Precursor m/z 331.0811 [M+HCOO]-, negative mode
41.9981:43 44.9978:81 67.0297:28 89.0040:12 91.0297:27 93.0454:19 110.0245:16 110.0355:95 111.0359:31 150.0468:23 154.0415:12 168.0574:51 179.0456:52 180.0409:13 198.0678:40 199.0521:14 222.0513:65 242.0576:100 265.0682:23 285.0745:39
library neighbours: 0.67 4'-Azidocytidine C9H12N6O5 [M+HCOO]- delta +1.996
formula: C9H11FN6O4
neutral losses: CH2O2 (formic acid from the adduct) to 285.0745
name: Azvudine
smiles: [N-]=[N+]=NC1(CO)OC(n2ccc(N)nc2=O)C(F)C1O
instrument: Orbitrap ID-X
collision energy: stepped or merged NCE 15/20/60
